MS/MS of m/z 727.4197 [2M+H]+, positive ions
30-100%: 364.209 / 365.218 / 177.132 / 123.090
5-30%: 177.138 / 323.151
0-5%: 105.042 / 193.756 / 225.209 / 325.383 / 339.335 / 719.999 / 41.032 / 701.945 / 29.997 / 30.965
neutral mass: 363.2059
formula: C21H25N5O
smiles: Cn1nc(C(=O)N2CC(C)(C)C2c2nccn2CC2CC2)c2ccccc21
name: 3-{2-[1-(cyclopropylmethyl)-1H-imidazol-2-yl]-3,3-dimethylazetidine-1-carbonyl}-1-methyl-1H-indazole
instrument: Bruker timsTOF Pro 2
collision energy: 20/40/60 eV combined
ccs: 254.7
